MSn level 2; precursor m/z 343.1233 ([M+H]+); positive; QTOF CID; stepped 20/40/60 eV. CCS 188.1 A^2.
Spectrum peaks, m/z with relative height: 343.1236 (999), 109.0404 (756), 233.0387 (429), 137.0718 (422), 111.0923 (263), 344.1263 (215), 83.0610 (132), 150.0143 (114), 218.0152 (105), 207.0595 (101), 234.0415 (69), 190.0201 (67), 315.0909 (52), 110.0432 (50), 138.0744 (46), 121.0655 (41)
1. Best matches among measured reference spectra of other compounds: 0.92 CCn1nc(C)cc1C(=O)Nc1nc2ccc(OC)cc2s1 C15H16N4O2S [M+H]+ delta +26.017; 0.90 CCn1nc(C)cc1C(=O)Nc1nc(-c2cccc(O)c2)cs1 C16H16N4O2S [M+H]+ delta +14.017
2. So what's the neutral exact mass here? 342.1150
3. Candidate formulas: C15H23N2O3PS (-2.0 ppm), C11H17F3N4O5 (+2.7 ppm), C17H18N4O2S (+2.9 ppm), C13H23FO7S (+3.4 ppm), C14H22ClF3N2S (+4.7 ppm); 80 CHNOPSFCl formulas within 10 ppm
4. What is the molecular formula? C17H18N4O2S
5. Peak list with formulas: 233.0387 C11H9N2O2S+; 137.0718 C7H9N2O+; 111.0923 C6H11N2+; 109.0404 C5H5N2O+; 83.0610 C4H7N2+
6. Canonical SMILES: CCn1nc(C)cc1C(=O)Nc1nc(-c2ccc(OC)cc2)cs1
7. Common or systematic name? 1-ethyl-N-[4-(4-methoxyphenyl)-1,3-thiazol-2-yl]-3-methyl-1H-pyrazole-5-carboxamide
